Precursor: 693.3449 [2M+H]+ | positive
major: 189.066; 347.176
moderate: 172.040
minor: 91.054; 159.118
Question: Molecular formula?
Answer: C22H22N2O2
Question: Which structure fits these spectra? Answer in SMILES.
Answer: O=C(NC1CCCC(c2ccccc2)C1)c1cc2ccccc2c(=O)[nH]1
Question: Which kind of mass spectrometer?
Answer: Bruker timsTOF Pro 2
Question: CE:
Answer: 40 eV
Question: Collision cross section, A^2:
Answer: 279.3
